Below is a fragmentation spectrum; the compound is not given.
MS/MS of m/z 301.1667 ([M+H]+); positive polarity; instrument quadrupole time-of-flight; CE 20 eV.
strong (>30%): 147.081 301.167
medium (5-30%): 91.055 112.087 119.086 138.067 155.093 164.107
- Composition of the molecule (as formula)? C16H20N4O2
- Library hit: 1-[1-(2,3-dihydro-1-benzofuran-3-yl)ethyl]-3-(1,5-dimethyl-1H-pyrazol-3-yl)urea
- Tentative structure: Cc1cc(NC(=O)NC(C)C2COc3ccccc32)nn1C
